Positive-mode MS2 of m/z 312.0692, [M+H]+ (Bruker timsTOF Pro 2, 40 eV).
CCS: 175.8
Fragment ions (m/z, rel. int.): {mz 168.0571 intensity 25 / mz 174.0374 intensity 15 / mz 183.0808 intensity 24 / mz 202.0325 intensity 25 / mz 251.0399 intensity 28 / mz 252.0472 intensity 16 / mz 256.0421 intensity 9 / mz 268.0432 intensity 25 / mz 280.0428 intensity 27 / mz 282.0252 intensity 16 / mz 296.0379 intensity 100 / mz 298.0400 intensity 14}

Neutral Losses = CH4O (methanol) to 280.0428
Formula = C17H13NO3S
Rdbe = 12
Groups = carboxylic acid, methoxy, benzene ring, thiazole
Smiles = COc1ccc(C=Cc2ncc(C(=O)O)s2)c2ccccc12
